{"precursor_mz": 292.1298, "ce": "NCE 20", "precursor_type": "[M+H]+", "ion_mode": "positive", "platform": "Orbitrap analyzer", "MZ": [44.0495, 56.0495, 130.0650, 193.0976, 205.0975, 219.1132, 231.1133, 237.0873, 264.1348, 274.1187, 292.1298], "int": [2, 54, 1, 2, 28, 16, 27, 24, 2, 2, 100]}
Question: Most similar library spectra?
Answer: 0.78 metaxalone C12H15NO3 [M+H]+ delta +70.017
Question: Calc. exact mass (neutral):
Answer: 291.1219
Question: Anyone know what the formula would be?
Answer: C14H17N3O4
Question: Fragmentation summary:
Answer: 237.0873 C11H13N2O4+; 231.1133 C13H15N2O2+; 219.1132 C12H15N2O2+; 205.0975 C11H13N2O2+; 56.0495 C3H6N+
Question: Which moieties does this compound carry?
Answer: lactam; primary amine; carbamate; benzene ring; morpholine
Question: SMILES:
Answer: NCC1CN(c2ccc(N3CCOCC3=O)cc2)C(=O)O1
